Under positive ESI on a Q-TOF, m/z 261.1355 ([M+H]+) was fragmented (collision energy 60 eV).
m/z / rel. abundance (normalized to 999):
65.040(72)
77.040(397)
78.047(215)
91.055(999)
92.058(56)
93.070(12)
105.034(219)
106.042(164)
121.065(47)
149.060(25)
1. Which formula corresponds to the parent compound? C13H16N4O2
2. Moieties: amide; methoxy; benzene ring
3. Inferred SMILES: COc1cc(C(=O)Nc2nc(C)nn2C)ccc1C
